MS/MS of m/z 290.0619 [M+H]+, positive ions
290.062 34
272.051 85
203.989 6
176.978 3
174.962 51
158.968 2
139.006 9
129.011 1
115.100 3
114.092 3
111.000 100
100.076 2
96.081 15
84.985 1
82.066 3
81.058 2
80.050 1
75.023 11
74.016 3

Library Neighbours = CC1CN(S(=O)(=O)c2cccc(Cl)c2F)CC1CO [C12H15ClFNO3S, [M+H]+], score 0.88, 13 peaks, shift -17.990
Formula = C12H16ClNO3S
Fragments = 272.051 C12H15ClNO2S+, 203.989 C7H7ClNO2S+, 174.962 C6H4ClO2S+, 114.092 C6H12NO+, 111.000 C6H4Cl+, 96.081 C6H10N+, 75.023 C6H3+, 74.016 C6H2+
Smiles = CC1CN(S(=O)(=O)c2ccc(Cl)cc2)CC1CO
Instrument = Bruker timsTOF Pro 2
Collision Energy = stepped 20/40/60 eV
Ccs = 157.9
